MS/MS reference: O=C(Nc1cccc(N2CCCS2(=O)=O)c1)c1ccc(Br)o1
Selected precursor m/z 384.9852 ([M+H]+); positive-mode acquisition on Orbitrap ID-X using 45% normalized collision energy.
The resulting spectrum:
Ion m/z|Abund|annotation
104.049|0.07|C7H6N+
122.060|0.13|C7H8NO+
130.065|0.14|C9H8N+
145.076|0.08|C9H9N2+
146.944|0.06|C4H4BrO+
147.055|0.68|C8H7N2O+
172.923|0.48|C5H2BrO2+
185.071|0.14|C11H9N2O+
186.079|0.11|C11H10N2O+
214.074|0.09|C12H10N2O2+
239.049|0.07|C10H11N2O3S+
292.992|1.00|C12H10BrN2O2+
